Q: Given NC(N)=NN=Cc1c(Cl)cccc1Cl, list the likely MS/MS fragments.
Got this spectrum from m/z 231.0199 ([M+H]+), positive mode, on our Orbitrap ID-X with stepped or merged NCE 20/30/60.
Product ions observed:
strong (>30%): 231.0198 213.9933 171.9716
medium (5-30%): 43.0291 164.0009 85.0508 172.9668 100.0181 59.0477 154.0053 58.0399 188.9980
weak (<5%): 135.9948 108.9839 172.9795 118.0286
